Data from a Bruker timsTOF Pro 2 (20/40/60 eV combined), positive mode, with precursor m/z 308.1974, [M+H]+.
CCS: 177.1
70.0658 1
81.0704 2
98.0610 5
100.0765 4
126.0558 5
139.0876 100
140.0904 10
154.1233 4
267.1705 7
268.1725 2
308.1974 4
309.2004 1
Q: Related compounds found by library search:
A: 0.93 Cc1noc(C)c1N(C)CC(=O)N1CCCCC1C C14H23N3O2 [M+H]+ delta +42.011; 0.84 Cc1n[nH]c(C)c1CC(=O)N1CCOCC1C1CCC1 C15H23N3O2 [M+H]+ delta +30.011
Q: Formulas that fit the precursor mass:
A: C9H25N9OS (-0.5 ppm), C16H25N3O3 (+1.7 ppm), C14H30NO4P (-3.7 ppm), C14H22FN7 (-6.3 ppm), C14H24F3N3O (+9.7 ppm); 14 CHNOPSFCl formulas within 10 ppm
Q: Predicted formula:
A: C16H25N3O3
Q: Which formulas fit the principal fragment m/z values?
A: 139.0876 C7H11N2O+, 126.0558 C6H8NO2+, 98.0610 C5H8NO+
Q: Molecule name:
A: 2-[(3,5-dimethyl-1,2-oxazol-4-yl)(methyl)amino]-1-(octahydro-2H-1,4-benzoxazin-4-yl)ethan-1-one
Q: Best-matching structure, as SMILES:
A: Cc1noc(C)c1N(C)CC(=O)N1CCOC2CCCCC21
